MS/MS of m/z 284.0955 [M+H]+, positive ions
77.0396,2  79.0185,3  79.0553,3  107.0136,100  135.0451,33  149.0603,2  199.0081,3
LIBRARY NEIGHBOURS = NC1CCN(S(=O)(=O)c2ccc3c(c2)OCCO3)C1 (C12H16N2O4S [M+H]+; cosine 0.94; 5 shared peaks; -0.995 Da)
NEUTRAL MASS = 283.0878
CANDIDATE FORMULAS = C13H17NO4S (+1.4 ppm), C13H15ClFN3O (-1.9 ppm), C8H12F3N5O3 (-3.5 ppm), C8H18ClN5O2S (+4.4 ppm), C12H20Cl2FNO (-8.4 ppm); 27 CHNOPSFCl formulas within 10 ppm
FORMULA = C13H17NO4S
FRAGMENTS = 135.0451 C8H7O2+, 107.0136 C6H3O2+
SMILES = c12c(cccc1S(=O)(=O)N(C)C1CCC1)OCCO2
NAME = N-cyclobutyl-N-methyl-2,3-dihydro-1,4-benzodioxine-5-sulfonamide
INSTRUMENT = Bruker timsTOF Pro 2
COLLISION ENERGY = 40 eV
CCS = 155.1
